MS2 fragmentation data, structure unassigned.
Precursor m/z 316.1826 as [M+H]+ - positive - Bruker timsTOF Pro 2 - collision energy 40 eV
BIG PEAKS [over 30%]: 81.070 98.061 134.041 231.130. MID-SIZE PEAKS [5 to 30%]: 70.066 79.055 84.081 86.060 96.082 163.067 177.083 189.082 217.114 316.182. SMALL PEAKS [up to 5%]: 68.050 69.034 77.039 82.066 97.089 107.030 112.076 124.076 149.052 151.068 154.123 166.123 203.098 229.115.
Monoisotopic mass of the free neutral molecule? 315.1747
Hallmark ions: 70.066 = pyrrolinium (proline/pyrrolidine immonium)
Suggest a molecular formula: C18H22FN3O
Compute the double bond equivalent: 9
Groups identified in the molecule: lactam; tertiary amine; nitrile; benzene ring; piperidine; aryl fluoride
Elucidated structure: N#Cc1ccc(CN2CCCCC2CN2CCCC2=O)cc1F
